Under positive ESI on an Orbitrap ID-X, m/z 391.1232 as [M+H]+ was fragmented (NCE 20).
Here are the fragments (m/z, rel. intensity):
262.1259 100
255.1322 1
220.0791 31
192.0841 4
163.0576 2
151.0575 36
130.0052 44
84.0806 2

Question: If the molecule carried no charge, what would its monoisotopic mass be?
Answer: 390.1169
Question: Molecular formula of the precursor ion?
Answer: C20H24ClN2O2S+
Question: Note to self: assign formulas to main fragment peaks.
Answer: 262.1259 C15H20NOS+; 220.0791 C12H14NOS+; 192.0841 C11H14NS+; 151.0575 C9H11S+; 130.0052 C5H5ClNO+
Question: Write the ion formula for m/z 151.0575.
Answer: C9H11S+
Question: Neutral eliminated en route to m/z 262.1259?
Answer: C5H4ClNO
Question: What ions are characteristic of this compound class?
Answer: 84.0806 = tetrahydropyridinium (piperidine type)
Question: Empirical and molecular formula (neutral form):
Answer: C20H23ClN2O2S
Question: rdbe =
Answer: 10
Question: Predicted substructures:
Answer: amide; pyridine; piperidine; thiophene; aryl chloride
Question: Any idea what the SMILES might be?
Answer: O=C(N1CCC(Oc2ccncc2Cl)CC1)C1(c2cccs2)CCCC1
